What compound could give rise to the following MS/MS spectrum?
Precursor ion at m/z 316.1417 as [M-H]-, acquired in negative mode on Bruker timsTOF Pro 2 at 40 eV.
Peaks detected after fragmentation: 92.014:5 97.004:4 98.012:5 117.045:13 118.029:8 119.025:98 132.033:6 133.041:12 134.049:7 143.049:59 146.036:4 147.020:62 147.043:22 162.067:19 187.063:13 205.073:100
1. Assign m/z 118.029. C7H4NO-
2. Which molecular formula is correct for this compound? C15H19N5O3
3. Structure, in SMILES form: Cc1nn(CC(=O)NC(=O)NC2CCCC2)c(=O)c(C#N)c1C
4. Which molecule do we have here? 1-[2-(5-cyano-3,4-dimethyl-6-oxo-1,6-dihydropyridazin-1-yl)acetyl]-3-cyclopentylurea
